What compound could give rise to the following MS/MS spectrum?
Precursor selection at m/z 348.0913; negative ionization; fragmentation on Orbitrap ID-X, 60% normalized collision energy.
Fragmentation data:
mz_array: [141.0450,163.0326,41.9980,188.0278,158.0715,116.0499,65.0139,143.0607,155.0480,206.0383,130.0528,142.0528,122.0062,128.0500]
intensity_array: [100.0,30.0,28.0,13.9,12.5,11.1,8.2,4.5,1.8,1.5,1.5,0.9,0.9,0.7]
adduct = [M-H]-
formula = C18H15N5OS
smiles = Cc1ccc(-c2cc(C(=O)NN=Cc3c[nH]c4ccccc34)n[nH]2)s1
